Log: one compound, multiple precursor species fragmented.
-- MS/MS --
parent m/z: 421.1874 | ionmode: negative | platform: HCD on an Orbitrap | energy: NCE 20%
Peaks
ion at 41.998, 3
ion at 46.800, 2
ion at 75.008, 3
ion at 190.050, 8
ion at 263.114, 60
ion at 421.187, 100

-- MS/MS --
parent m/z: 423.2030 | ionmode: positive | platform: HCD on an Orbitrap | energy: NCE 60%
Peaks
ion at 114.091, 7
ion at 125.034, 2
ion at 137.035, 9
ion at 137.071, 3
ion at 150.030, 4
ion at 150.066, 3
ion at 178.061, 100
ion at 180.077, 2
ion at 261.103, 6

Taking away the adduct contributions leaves 422.1947 from 421.1874 as [M-H]-; 422.1957 from 423.2030 as [M+H]+.
1. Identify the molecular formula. C23H26N4O4
2. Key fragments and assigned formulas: from the [M+H]+ precursor, 261.103 C17H13N2O+; 178.061 C8H8N3O2+; 150.030 C6H4N3O2+; 137.035 C6H5N2O2+; 114.091 C6H12NO+
3. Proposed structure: COc1ccc2ccccc2c1C1NC(=O)NC2=C1C(=O)N(CCN1CCOCC1)C2
